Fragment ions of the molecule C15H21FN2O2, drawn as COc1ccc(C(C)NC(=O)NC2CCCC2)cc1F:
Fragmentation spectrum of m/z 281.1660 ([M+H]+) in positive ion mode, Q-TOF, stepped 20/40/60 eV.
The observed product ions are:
{"msms": [[77.039,7,"C6H5+"],[101.039,4,"C8H5+"],[103.055,13],[109.045,12,"C7H6F+"],[121.045,4,"C8H6F+"],[129.103,14,"C6H13N2O+"],[138.048,22,"C8H7FO+"],[153.072,100,"C9H10FO+"]]}
CCS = 166.7
